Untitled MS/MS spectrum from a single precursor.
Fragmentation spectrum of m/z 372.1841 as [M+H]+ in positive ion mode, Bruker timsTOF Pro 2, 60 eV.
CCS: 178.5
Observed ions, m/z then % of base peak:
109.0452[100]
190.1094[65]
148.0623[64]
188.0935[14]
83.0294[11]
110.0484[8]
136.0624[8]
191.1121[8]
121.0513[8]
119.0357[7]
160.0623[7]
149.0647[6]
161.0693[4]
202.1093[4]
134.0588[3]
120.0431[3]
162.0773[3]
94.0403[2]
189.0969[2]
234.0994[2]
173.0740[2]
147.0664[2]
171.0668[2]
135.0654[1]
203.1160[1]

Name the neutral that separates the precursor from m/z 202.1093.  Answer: C9H11FO2. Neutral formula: C19H22FN5O2. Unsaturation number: 11. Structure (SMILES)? OC(COCc1ccccc1F)Cn1cnc2c(N3CCCC3)ncnc21.
